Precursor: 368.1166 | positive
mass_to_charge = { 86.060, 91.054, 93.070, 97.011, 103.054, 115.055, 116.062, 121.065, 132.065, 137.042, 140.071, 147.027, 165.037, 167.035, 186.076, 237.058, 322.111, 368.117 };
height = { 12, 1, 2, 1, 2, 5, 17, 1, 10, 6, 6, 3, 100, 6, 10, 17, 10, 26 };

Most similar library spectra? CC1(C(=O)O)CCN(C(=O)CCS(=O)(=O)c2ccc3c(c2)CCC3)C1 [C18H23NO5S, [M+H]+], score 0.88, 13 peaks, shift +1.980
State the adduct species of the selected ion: [M+H]+
State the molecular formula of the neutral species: C17H21NO6S
Product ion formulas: 237.058 C12H13O3S+, 165.037 C9H9OS+, 116.062 C9H8+
Deduced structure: O=C(O)C1CN(C(=O)CCS(=O)(=O)c2ccc3c(c2)CCC3)CCO1
MS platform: Bruker timsTOF Pro 2
Collision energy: stepped 20/40/60 eV
CCS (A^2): 186.6
